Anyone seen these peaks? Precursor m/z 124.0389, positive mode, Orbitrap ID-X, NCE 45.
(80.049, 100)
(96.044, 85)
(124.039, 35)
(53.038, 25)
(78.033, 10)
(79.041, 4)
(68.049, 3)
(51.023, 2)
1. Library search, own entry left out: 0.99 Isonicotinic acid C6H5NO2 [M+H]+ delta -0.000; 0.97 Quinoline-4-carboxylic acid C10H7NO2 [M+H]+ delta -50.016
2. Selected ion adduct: [M+H]+
3. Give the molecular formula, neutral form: C6H5NO2
4. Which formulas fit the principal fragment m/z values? 96.044 C5H6NO+; 80.049 C5H6N+; 78.033 C5H4N+
5. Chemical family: Organoheterocyclic compounds > Pyridines and derivatives > Pyridinecarboxylic acids and derivatives
6. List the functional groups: carboxylic acid; pyridine
7. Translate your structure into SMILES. O=C(O)c1cccnc1
8. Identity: nicotinic acid
9. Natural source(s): Homo sapiens, Angelica sinensis, Pisum sativum, among others
